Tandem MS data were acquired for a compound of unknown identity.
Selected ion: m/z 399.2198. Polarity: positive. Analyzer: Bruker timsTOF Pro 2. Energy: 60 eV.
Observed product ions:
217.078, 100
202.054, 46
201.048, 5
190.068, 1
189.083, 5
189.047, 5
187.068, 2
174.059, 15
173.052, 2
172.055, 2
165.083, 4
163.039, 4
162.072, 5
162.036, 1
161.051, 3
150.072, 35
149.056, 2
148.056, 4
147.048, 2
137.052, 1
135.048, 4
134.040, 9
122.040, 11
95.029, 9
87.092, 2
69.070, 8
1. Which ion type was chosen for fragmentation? [M+H]+
2. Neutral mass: 398.2118
3. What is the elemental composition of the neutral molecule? C22H27FN4O2
4. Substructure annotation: amide, benzene ring, piperazine, pyrazole, aryl fluoride
5. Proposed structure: CCc1c(C(=O)N2CCN(C(=O)C3CCCC3)CC2)cnn1-c1ccc(F)cc1
